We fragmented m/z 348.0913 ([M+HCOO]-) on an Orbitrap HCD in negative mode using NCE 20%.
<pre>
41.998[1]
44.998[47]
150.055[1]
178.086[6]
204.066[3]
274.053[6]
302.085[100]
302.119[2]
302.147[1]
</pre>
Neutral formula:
C16H17NO3S
Fragment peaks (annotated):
302.085 C16H16NO3S-; 274.053 C14H12NO3S-
Which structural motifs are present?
amide, alcohol, benzene ring, thiophene
Proposed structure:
O=C(Cc1cccs1)NCC1(O)CCOc2ccccc21
